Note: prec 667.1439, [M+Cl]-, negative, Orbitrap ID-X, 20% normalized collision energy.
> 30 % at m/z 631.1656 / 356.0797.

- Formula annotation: C30H32O15
- Structure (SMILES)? CC12CC3(O)OC(O1)C1(COC(=O)c4ccccc4)C3CC21OC1OC(COC(=O)c2cc(O)c(O)c(O)c2)C(O)C(O)C1O
- Identified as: galloylpaeoniflorin
- Which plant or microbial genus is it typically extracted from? Paeonia
